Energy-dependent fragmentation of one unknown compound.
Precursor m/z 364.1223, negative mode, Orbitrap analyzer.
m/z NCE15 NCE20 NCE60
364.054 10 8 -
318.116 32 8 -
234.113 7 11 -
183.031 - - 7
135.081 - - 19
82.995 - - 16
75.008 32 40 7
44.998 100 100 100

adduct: [M+HCOO]-
fragments: 318.116 C17H20NO3S-; 234.113 C13H16NO3-; 82.995 C4H3S-
formula: C17H21NO3S
smiles: CC(C)c1ccc(OCC(=O)NCC(O)c2cccs2)cc1
